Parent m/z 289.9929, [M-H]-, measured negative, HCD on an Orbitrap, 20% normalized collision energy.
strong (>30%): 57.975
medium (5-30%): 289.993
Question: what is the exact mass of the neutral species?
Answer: 290.9999
Question: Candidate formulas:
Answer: C13H6FNO4S (+0.1 ppm), C7H5F4NO7 (-0.1 ppm), C10H11Cl2N3OS (+0.6 ppm), C11H8F3NOS2 (+0.8 ppm); 28 CHNOPSFCl formulas within 5 ppm
Question: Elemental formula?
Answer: C11H8F3NOS2
Question: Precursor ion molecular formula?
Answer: C11H7F3NOS2-
Question: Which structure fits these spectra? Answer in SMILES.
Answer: c1cc(C(F)(F)F)ccc1CC1SC(=S)NC1=O
